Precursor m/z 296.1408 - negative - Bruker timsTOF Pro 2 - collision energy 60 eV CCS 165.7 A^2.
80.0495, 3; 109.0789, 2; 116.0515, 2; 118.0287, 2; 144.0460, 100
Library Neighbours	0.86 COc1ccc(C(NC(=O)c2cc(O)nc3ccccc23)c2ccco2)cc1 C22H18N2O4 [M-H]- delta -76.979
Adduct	[M-H]-
Neutral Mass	297.1477
Candidate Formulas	C17H19N3O2 (+1.2 ppm), C14H20FN3O3 (-2.7 ppm), C12H19F4N3O (+5.6 ppm); 22 CHNOPSFCl formulas within 10 ppm
Formula	C17H19N3O2
Fragments	144.0460 C9H6NO-
Smiles	C(C(=O)NCCc1ccc[nH]1)c1c[nH]c2cccc(OC)c12
Name	2-(4-methoxy-1H-indol-3-yl)-N-[2-(1H-pyrrol-2-yl)ethyl]acetamide
